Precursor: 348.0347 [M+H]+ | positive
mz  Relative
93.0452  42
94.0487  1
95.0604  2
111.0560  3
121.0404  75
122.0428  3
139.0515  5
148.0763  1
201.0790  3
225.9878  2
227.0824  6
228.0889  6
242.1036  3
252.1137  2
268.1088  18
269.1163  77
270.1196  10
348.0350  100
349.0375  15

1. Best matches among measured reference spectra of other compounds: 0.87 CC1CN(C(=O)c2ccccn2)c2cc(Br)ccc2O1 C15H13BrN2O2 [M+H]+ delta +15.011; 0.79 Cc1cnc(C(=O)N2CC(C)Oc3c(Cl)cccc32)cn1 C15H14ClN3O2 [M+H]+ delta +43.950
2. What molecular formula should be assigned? C15H14BrN3O2
3. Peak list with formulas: 269.1163 C15H15N3O2+; 121.0404 C6H5N2O+; 93.0452 C5H5N2+
4. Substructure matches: amide, benzene ring, aryl bromide
5. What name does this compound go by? 6-bromo-2-methyl-4-(5-methylpyrazine-2-carbonyl)-3,4-dihydro-2H-1,4-benzoxazine
6. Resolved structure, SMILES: Cc1cnc(C(=O)N2CC(C)Oc3ccc(Br)cc32)cn1
7. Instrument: Bruker timsTOF Pro 2
8. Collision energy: 20 eV
9. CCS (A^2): 169.5
